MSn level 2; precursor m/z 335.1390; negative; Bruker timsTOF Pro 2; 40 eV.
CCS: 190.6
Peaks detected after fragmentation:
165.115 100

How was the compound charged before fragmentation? [M+Cl]-. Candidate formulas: C15H28N2S2 (+0.7 ppm), C15H20N6O (-0.9 ppm), C12H26F2N2O2S (+4.3 ppm), C9H22F2N6O3 (-8.5 ppm); 21 CHNOPSFCl formulas within 10 ppm. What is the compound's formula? C15H20N6O. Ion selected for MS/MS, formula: C15H20ClN6O-. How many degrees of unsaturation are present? 9. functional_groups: tertiary amine; urea; pyridine; piperazine; imidazole. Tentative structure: Cc1ccncc1NC(=O)N1CCN(C)C(c2ncc[nH]2)C1. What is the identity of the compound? 3-(1H-imidazol-2-yl)-4-methyl-N-(4-methylpyridin-3-yl)piperazine-1-carboxamide.
